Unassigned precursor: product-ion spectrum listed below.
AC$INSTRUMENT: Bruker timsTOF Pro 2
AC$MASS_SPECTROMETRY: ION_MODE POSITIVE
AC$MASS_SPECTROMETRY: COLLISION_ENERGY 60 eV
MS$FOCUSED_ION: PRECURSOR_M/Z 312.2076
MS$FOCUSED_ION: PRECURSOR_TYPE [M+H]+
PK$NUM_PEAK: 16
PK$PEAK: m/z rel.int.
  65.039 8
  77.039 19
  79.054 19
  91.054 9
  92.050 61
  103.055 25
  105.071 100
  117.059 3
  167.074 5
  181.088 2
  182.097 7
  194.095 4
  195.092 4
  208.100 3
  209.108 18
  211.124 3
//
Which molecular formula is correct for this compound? C19H25N3O
Proposed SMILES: Cc1cccc(NCc2ccccc2CN2CCC(O)CC2)n1
